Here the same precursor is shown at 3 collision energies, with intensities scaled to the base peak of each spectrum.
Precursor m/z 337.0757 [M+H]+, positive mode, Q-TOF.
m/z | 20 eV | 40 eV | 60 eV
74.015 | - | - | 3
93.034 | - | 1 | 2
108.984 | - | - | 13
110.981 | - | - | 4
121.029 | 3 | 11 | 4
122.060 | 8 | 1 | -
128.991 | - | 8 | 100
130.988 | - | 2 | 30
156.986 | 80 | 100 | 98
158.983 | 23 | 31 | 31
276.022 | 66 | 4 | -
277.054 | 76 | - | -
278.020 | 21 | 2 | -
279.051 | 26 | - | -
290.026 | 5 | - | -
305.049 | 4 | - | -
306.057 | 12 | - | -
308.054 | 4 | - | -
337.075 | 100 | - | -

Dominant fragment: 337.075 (C16H15ClFN2O3+) at low energy, 128.991 (C6H3ClF+) at high energy.
Formula	C16H14ClFN2O3
Smiles	CON(C)C(=O)c1ccc(NC(=O)c2cc(Cl)ccc2F)cc1
